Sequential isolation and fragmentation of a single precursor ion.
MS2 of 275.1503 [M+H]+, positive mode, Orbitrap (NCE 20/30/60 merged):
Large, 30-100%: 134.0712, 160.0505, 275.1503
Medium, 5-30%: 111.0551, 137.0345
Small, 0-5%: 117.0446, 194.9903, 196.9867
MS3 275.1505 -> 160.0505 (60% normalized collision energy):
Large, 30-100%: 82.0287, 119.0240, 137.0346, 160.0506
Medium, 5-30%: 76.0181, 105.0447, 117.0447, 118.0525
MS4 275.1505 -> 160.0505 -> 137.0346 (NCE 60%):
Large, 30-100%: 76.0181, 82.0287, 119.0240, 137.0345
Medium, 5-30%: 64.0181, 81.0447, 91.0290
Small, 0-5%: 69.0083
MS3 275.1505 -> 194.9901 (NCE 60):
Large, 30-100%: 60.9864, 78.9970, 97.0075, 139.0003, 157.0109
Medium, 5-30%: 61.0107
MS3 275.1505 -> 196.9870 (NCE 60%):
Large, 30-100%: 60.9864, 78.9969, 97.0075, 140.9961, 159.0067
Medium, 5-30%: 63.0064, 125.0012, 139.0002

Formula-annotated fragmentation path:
C14H19N4O2+ -(C6H13NO)-> C8H6N3O+
{"formula": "C14H18N4O2", "smiles": "CC1(NC(=O)Nc2ccn3ccnc3c2)CCCOC1"}
